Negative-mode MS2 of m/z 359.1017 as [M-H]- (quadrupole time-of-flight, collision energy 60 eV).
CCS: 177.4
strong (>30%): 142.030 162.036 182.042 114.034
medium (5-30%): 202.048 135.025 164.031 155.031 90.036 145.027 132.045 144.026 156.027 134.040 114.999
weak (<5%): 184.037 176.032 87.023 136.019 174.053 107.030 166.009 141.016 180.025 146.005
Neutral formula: C19H15F3N2O2
Groups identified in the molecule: amide, benzene ring, indole, trifluoromethyl
Elucidated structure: c1[nH]c2ccccc2c1CC(=O)N1CCOc2ccc(C(F)(F)F)cc21
